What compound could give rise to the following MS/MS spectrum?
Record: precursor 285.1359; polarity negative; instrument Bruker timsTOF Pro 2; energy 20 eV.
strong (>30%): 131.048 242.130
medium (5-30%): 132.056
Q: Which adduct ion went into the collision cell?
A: [M-H]-
Q: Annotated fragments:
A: 242.130 C14H16N3O-; 132.056 C7H6N3-
Q: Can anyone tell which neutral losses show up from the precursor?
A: CHNO (isocyanic acid) to 242.130
Q: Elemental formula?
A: C15H18N4O2
Q: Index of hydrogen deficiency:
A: 9
Q: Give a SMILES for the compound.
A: NC(=O)Nc1ccc(-c2noc(CC3CCCC3)n2)cc1
